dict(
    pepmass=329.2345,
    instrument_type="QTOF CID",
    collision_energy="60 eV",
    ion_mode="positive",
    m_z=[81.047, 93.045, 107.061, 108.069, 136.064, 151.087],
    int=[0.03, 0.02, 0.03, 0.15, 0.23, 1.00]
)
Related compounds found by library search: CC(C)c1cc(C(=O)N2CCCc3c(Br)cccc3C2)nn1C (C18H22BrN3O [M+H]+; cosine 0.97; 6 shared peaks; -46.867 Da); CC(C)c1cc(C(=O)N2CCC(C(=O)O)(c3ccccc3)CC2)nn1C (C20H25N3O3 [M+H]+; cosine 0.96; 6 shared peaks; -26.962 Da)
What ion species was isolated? [M+H]+
Determine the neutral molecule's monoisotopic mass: 328.2263
Formula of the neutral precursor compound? C19H28N4O
MS2 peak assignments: 151.087 C8H11N2O+, 136.064 C7H8N2O+, 108.069 C6H8N2+
Resolved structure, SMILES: CC(C)c1cc(C(=O)NC(C)C(c2ccccc2)N(C)C)nn1C
